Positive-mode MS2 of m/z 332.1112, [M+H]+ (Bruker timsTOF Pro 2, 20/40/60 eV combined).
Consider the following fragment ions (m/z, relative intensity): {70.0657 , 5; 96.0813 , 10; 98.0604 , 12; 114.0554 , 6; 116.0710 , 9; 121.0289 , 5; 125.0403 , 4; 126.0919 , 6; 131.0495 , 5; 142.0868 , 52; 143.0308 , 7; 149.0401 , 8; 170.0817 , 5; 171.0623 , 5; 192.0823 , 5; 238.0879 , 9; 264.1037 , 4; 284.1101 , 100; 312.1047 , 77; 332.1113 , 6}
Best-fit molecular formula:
C15H16F3NO4
SMILES:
CC(Oc1ccccc1C(F)(F)F)C(=O)N1CCC(C(=O)O)C1
